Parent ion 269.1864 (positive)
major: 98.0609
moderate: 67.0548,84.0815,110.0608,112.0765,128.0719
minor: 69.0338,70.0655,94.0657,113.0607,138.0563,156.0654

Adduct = [M+H]+
Neutral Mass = 268.1787
Formula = C14H24N2O3
Fragments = 128.0719 C6H10NO2+; 98.0609 C5H8NO+; 84.0815 C5H10N+
Diagnostic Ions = 84.0815 = tetrahydropyridinium (piperidine type); 70.0655 = pyrrolinium (proline/pyrrolidine immonium)
Smiles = CC(C)OC(=O)C1CCN(C(=O)N2CCCC2)CC1
Name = propan-2-yl 1-(pyrrolidine-1-carbonyl)piperidine-4-carboxylate
Instrument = Bruker timsTOF Pro 2
Collision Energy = 40 eV
Ccs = 161.9
